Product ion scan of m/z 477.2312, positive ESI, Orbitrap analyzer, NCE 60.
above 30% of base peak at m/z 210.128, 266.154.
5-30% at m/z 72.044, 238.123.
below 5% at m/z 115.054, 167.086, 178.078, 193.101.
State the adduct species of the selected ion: [M+H]+. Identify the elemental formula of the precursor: C29H34ClN2O2+. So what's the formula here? C29H33ClN2O2. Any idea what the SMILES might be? CN(C)C(=O)C(CCN1CCC(O)(c2ccc(Cl)cc2)CC1)(c1ccccc1)c1ccccc1. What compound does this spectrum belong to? loperamide.
